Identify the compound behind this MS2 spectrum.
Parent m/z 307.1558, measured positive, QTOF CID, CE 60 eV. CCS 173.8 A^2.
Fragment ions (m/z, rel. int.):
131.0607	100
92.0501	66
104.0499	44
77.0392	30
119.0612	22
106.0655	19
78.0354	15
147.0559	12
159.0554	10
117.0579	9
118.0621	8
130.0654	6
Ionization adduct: [M+H]+
Elemental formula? C18H18N4O
Connectivity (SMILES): O=C(Cn1cnc2ccccc21)N(Cc1ccccn1)C1CC1
Name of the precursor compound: 2-(1H-1,3-benzodiazol-1-yl)-N-cyclopropyl-N-[(pyridin-2-yl)methyl]acetamide
